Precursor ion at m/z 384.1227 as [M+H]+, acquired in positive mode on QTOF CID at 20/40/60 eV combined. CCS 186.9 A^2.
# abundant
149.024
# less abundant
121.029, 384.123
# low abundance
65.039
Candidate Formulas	C11H20Cl2FN9O (+0.6 ppm), C16H21N3O6S (+0.8 ppm), C10H22F4N5O2PS (-3.6 ppm), C17H22FN3O2S2 (+4.4 ppm), C13H22F5NO4S (-9.3 ppm); 132 CHNOPSFCl formulas within 10 ppm
Formula	C16H21N3O6S
Fragments	149.024 C8H5O3+, 121.029 C7H5O2+
Groups	amide, sulfonamide, benzene ring, piperazine, morpholine
Smiles	O=C(c1ccc2c(c1)OCO2)N1CCN(S(=O)(=O)N2CCOCC2)CC1
